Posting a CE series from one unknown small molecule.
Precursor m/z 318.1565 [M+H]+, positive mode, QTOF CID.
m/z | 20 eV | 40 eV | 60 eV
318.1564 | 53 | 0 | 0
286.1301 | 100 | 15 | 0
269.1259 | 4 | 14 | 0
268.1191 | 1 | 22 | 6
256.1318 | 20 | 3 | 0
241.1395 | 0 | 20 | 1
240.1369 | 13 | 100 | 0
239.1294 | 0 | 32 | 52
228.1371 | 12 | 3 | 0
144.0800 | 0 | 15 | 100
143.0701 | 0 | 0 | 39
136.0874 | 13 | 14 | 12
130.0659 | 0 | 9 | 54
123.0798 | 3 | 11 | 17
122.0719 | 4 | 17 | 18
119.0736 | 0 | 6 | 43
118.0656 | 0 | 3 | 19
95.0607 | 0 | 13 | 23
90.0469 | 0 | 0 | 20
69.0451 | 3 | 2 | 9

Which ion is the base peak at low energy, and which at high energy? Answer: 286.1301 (C14H16N5O2+) and 144.0800 (C10H10N+), respectively.
Which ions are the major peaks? 286.1301 C14H16N5O2+; 269.1259 C14H15N5O+; 268.1191 C14H14N5O+; 256.1318 C14H16N4O+; 239.1294 C14H15N4+; 144.0800 C10H10N+; 136.0874 C7H10N3+; 130.0659 C9H8N+
Which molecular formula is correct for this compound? C15H19N5O3
Annotation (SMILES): COCc1nc2n(n1)CC(Nc1ccc([N+](=O)[O-])c(C)c1)CC2
Molecule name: 2-(methoxymethyl)-N-(3-methyl-4-nitrophenyl)-5H,6H,7H,8H-[1,2,4]triazolo[1,5-a]pyridin-6-amine
